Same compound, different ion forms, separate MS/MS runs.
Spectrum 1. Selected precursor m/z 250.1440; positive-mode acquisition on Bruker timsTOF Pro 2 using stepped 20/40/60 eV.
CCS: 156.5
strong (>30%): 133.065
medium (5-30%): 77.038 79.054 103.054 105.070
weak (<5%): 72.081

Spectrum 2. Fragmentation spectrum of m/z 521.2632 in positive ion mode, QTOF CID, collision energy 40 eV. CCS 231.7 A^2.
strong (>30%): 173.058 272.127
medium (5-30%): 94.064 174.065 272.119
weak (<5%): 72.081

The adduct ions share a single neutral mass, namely 249.1367 from 250.1440 as [M+H]+, 249.1370 from 521.2632 as [2M+Na]+.
- What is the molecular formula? C14H19NO3
- Product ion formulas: from the [M+H]+ precursor, 133.065 C9H9O+, 105.070 C8H9+, 103.054 C8H7+, 79.054 C6H7+, 77.038 C6H5+
- Enter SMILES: CCc1ccc(C(=O)N(C)C(CC)C(=O)O)cc1
